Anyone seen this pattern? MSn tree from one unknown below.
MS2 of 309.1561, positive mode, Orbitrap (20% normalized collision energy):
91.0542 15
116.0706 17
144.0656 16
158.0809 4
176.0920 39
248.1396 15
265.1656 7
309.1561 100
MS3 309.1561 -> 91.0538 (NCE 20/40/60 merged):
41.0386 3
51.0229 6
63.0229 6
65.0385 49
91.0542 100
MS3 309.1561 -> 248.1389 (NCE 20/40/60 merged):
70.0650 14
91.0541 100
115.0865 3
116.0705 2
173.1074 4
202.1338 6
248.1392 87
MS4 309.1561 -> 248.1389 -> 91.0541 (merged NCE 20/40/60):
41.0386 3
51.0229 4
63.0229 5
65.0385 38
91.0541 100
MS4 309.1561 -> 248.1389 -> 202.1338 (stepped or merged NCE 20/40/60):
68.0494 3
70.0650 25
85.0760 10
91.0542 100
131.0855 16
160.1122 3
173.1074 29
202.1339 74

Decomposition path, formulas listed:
C14H21N4O4+ -(C7H14N4O4)-> C7H7+
C14H21N4O4+ -(CH3NO2)-> C13H18N3O2+ -(C6H11N3O2)-> C7H7+
C14H21N4O4+ -(CH3NO2)-> C13H18N3O2+ -(CH2O2)-> C12H16N3+
1. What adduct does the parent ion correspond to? [M+H]+
2. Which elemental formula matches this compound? C14H20N4O4
3. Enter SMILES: NC(N)=NCCCC(NC(=O)OCc1ccccc1)C(=O)O
